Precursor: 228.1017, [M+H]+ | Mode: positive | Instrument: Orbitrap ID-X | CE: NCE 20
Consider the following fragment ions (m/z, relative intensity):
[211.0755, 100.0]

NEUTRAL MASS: 227.0946
PRECURSOR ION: C14H14NO2+
FORMULA: C14H13NO2
RDBE: 9
GROUPS: carboxylic acid, primary amine, benzene ring
SMILES: NCc1ccc(-c2cccc(C(=O)O)c2)cc1
